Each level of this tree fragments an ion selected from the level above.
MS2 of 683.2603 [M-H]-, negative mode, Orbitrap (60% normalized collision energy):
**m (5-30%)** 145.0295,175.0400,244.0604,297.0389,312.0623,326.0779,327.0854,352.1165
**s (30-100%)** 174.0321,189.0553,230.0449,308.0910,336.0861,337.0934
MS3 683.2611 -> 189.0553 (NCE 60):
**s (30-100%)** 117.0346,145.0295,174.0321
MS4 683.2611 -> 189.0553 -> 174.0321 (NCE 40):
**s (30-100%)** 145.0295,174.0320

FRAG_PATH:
C38H39N2O10- -(C27H30N2O7)-> C11H9O3- -(CH3)-> C10H6O3-
Which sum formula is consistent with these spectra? C38H40N2O10. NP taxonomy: Shikimates and Phenylpropanoids; Lignans. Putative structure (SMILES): COc1cc(C2c3c(cc(OC)c(O)c3OC)C=C(C(=O)NCCc3ccc(O)cc3)C2C(=O)NCCc2ccc(O)cc2)cc(OC)c1O. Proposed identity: C38H40N2O10. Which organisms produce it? Monascus pilosus, Litsea hypophaea.
